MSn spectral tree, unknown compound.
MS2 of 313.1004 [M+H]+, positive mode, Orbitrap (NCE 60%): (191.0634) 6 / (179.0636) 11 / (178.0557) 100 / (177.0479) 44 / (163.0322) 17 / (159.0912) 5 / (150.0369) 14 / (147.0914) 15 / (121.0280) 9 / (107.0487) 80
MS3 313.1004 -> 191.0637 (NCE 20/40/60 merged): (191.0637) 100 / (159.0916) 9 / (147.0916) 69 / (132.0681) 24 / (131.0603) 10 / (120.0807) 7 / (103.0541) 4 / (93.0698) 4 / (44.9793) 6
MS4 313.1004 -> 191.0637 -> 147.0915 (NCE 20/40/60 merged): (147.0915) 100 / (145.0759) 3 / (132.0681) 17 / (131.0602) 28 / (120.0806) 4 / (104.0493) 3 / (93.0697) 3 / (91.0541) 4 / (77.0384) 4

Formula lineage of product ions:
C17H17N2O2S+ -(C7H6O2)-> C10H11N2S+ -(CS)-> C9H11N2+
What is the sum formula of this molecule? C17H16N2O2S. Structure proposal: Cc1cc2nc(SCC(=O)c3ccc(O)cc3)[nH]c2cc1C. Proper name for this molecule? 2-[(5,6-dimethyl-1H-benzimidazol-2-yl)sulfanyl]-1-(4-hydroxyphenyl)ethanone.
